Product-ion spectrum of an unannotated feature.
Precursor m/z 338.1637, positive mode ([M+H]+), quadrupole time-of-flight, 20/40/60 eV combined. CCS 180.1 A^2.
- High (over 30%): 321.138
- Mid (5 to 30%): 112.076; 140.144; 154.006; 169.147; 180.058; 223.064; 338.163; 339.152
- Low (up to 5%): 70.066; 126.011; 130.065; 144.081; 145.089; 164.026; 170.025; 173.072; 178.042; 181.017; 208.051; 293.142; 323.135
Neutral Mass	337.1557
Neutral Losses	H3N (ammonia) to 321.138
Formula	C17H24ClN3O2
Rdbe	7
Groups	amide, lactam, aniline nitrogen, benzene ring, aryl chloride
Smiles	CC(C)(C)CN1CCCC(Nc2ccc(Cl)c(C(N)=O)c2)C1=O
